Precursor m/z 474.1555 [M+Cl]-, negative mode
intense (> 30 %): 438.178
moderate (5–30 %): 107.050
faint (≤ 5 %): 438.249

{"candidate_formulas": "C22H25N5O5 (+1.2 ppm), C18H34Cl2F3NO3 (-1.6 ppm), C20H27F2N5O2S (+1.7 ppm); 78 CHNOPSFCl formulas within 5 ppm", "formula": "C22H25N5O5", "smiles": "Cc1ccccc1OCC(O)Cn1c(NCc2ccco2)nc2c1c(=O)n(C)c(=O)n2C", "instrument": "Orbitrap ID-X", "collision_energy": "15% (normalized)"}
